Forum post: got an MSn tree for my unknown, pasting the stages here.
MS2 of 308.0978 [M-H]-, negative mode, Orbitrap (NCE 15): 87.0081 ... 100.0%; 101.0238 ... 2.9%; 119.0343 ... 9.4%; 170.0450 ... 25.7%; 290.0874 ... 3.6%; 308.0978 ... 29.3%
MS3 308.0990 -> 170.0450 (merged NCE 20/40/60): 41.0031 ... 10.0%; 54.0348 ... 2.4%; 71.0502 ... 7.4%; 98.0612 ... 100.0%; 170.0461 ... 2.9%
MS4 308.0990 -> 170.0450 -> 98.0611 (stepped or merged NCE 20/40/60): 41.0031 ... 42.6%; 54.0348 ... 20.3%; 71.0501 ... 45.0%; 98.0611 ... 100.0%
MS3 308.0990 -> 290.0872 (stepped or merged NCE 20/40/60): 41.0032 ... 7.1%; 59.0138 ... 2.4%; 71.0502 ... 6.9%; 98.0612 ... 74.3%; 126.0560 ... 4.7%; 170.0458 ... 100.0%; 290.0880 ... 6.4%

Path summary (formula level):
C11H18NO9- -(C4H10O5)-> C7H8NO4- -(C2O3)-> C5H8NO-
C11H18NO9- -(H2O)-> C11H16NO8-
Which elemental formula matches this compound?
C11H19NO9
Class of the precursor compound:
Carbohydrates and carbohydrate conjugates
Pathway, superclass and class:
Carbohydrates; Aminosugars and aminoglycosides
Structure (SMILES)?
CC(=O)NC1C(O)CC(O)(C(=O)O)OC1C(O)C(O)CO
Compound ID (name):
N-acetylneuraminic acid
